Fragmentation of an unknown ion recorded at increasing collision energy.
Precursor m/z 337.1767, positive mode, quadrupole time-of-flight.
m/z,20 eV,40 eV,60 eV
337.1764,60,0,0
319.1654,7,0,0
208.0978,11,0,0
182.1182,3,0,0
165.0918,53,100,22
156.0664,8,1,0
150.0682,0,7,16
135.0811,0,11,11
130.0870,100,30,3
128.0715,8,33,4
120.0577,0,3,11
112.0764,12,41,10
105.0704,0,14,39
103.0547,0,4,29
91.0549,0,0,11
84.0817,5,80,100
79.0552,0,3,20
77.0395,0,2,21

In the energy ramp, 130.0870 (C6H12NO2+) starts as the base peak and 84.0817 (C5H10N+) ends as it.
ADDUCT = [M+H]+
FORMULA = C17H24N2O5
SMILES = c1cc(OC)cc(OC)c1CCNC(=O)N1CCCC(C(=O)O)C1
NAME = 1-{[2-(2,4-dimethoxyphenyl)ethyl]carbamoyl}piperidine-3-carboxylic acid
